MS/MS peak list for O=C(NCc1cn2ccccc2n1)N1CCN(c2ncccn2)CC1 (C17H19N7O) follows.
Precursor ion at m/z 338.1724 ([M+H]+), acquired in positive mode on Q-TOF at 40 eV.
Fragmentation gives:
over 30%: 131.061 [C8H7N2+]. 5 to 30%: 122.072 [C6H8N3+]	174.067 [C9H8N3O+]. up to 5%: 105.046 [C6H5N2+]	148.088 [C8H10N3+]	149.083 [C7H9N4+]	191.093 [C9H11N4O+].
